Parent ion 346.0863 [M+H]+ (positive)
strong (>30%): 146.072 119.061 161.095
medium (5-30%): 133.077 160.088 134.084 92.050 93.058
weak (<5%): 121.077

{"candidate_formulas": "C24H11NO2 (+0.1 ppm), C9H12F5N7S (-1.4 ppm), C16H15N3O4S (+2.0 ppm), C13H19ClF3NO2S (+3.8 ppm); 90 CHNOPSFCl formulas within 10 ppm", "formula": "C16H15N3O4S", "smiles": "Cc1c2ccc(NS(=O)(=O)c3ccc(C(=O)O)cc3)cc2nn1C", "instrument": "Bruker timsTOF Pro 2", "collision_energy": "60 eV", "ccs": "186.2"}
